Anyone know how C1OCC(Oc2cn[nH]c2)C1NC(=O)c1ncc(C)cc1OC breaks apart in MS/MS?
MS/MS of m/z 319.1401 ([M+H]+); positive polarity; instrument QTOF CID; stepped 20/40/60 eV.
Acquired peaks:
mz[65.039]=0.04
mz[92.050]=1.00 [C6H6N+]
mz[122.061]=0.22 [C7H8NO+]
mz[149.072]=0.02 [C8H9N2O+]
mz[150.056]=0.68 [C8H8NO2+]
mz[319.141]=0.69 [C15H19N4O4+]
